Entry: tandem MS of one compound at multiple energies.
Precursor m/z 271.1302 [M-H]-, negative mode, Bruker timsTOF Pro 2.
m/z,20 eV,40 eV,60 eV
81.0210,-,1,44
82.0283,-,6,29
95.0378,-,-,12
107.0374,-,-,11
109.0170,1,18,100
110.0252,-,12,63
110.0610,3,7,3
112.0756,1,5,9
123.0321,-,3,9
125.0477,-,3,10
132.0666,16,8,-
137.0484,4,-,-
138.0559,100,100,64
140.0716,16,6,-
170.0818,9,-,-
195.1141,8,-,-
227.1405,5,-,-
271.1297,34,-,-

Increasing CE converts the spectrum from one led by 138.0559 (C7H8NO2-) to one led by 109.0170 (C5H3NO2-).
Q: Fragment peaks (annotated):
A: 140.0716 C7H10NO2-, 138.0559 C7H8NO2-, 132.0666 C5H10NO3-, 110.0252 C5H4NO2-, 109.0170 C5H3NO2-, 107.0374 C6H5NO-, 95.0378 C5H5NO-, 82.0283 C4H4NO-
Q: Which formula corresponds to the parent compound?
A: C12H20N2O5
Q: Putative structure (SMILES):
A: CCN1CC(C(=O)N(CCOC)CC(=O)O)CC1=O
Q: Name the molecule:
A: 2-[1-(1-ethyl-5-oxopyrrolidin-3-yl)-N-(2-methoxyethyl)formamido]acetic acid
